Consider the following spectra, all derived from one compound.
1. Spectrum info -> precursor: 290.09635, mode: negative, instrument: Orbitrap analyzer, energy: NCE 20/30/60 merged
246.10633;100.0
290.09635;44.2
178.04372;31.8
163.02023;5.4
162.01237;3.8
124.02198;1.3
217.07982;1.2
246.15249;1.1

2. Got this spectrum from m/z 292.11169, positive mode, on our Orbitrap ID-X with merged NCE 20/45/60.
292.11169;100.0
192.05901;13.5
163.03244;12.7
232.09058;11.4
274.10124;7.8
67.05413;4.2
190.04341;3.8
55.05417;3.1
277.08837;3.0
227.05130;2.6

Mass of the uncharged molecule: 291.1036 from 290.09635 as [M-H]-, 291.1044 from 292.11169 as [M+H]+.
{"formula": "C14H17N3O2S", "fragments": "from the [M+H]+ precursor, 274.10124 C14H16N3OS+; 232.09058 C12H14N3S+; 192.05901 C9H10N3S+; 163.03244 C8H7N2S+; 67.05413 C5H7+", "smiles": "C(C)c1cc2c(N3CC(C)C(C(=O)O)C3)ncnc2s1"}
